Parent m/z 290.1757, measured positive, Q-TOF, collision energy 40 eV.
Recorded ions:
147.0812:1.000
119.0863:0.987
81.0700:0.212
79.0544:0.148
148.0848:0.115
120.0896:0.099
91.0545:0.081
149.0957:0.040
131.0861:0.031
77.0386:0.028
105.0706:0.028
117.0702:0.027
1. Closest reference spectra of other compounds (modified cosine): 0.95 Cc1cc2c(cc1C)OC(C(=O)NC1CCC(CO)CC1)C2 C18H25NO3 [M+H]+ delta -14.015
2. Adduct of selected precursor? [M+H]+
3. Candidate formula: C17H23NO3
4. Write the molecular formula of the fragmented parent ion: C17H24NO3+
5. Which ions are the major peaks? 149.0957 C10H13O+; 147.0812 C10H11O+; 131.0861 C10H11+; 119.0863 C9H11+; 91.0545 C7H7+; 81.0700 C6H9+; 79.0544 C6H7+
6. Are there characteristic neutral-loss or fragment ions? 91.0545 = benzyl/tropylium, 77.0386 = phenyl
7. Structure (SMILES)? c1c(C)c(C)cc2c1OC(C(=O)NCCC1CCCO1)C2
